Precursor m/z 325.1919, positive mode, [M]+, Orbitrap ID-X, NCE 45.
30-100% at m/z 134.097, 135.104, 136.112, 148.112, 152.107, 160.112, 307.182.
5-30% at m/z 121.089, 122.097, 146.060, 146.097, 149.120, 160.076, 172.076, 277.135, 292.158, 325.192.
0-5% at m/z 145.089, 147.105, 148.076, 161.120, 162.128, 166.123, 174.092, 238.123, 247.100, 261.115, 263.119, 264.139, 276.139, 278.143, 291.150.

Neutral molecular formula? C20H25N2O2+. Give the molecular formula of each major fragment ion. 307.182 C20H23N2O+, 152.107 C9H14NO+, 135.104 C9H13N+. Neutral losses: H2O (water) to 307.182. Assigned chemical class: Alkaloids and derivatives > Macroline alkaloids. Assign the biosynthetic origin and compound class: Alkaloids; Tryptophan alkaloids. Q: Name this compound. Spegatrine. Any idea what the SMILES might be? CC=C1C[N+]2(C)C3CC1C(CO)C2Cc1c3[nH]c2ccc(O)cc12. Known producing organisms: Rauvolfia sprucei, Rauvolfia sellowii.
